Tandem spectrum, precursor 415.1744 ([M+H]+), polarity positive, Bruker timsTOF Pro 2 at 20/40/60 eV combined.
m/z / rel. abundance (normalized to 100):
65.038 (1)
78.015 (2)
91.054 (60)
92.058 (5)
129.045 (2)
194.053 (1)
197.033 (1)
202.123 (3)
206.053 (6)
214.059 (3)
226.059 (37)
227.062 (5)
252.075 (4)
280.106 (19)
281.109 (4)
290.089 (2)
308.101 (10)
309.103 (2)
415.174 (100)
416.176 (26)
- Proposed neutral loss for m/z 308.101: C7H9N
- Formula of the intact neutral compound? C22H21F3N4O
- Sum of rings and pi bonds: 13
- Structure, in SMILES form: O=C(NCc1ccccc1)C1CCN(c2nc(C(F)(F)F)nc3ccccc23)CC1
